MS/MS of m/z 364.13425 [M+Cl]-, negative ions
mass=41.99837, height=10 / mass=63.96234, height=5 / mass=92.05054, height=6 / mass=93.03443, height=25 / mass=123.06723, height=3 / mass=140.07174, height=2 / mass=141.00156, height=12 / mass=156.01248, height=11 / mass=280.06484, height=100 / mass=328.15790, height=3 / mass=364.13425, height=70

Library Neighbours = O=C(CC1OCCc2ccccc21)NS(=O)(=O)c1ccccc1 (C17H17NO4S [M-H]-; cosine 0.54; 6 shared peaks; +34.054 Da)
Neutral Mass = 329.1652
Formula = C17H20FN5O
Precursor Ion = C17H20ClFN5O-
Fragments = 328.15790 C17H19FN5O-, 93.03443 C6H5O-, 92.05054 C6H6N-, 41.99837 CNO-
Neutral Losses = ClH (hydrogen chloride) to 328.15790
Diagnostic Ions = 41.99837 = cyanate
Rdbe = 10
Smiles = O=C(NCC1(Cc2ccc(F)cc2)CC1)N1CCn2ncnc2C1
Instrument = Orbitrap ID-X, MSn scans merged into one pseudo-MS2
Collision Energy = merged NCE 15/20/40/60
